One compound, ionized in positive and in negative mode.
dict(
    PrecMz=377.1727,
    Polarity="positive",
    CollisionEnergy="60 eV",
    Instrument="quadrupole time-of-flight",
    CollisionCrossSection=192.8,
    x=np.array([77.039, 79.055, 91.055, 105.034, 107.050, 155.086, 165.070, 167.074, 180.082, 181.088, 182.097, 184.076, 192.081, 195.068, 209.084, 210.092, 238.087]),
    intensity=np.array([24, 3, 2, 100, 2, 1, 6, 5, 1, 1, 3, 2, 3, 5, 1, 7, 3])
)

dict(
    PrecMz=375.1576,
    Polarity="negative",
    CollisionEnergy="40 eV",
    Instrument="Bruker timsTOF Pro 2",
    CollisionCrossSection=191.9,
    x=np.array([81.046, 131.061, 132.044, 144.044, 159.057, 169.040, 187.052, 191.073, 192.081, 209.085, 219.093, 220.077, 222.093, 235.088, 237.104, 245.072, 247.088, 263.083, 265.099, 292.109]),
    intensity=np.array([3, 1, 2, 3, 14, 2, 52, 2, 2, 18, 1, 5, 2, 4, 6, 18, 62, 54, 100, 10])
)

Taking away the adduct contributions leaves 376.1654 from 377.1727 as [M+H]+, 376.1649 from 375.1576 as [M-H]-.
Question: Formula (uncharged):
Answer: C20H20N6O2
Question: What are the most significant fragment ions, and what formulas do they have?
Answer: from the [M+H]+ precursor, 210.092 C14H12NO+; 192.081 C14H10N+; 167.074 C12H9N+; 105.034 C7H5O+; 77.039 C6H5+
Question: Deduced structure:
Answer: Cc1ccc(C(=O)NCc2nnnn2C2CC2)cc1NC(=O)c1ccccc1
